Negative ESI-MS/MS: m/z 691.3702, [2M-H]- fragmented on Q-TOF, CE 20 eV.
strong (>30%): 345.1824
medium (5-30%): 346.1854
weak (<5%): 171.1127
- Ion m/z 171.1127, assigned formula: C8H15N2O2-
- So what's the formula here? C19H26N2O4
- Functional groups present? carboxylic acid; amide; tertiary amine; benzene ring; piperidine
- Tentative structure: C1Oc2cc(C)c(C)cc2C1C(=O)N1CCC(N(C)CC(=O)O)CC1
